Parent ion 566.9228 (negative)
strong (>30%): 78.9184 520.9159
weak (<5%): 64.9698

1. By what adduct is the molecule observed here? [M+HCOO]-
2. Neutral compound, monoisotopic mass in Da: 521.9248
3. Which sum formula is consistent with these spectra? C20H16Br2N2O3S
4. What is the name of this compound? RS-1
5. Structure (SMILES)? O=C(Nc1ccc(Br)cc1)c1ccc(Br)c(S(=O)(=O)NCc2ccccc2)c1
6. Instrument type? Orbitrap ID-X
7. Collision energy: stepped or merged NCE 15/20/60
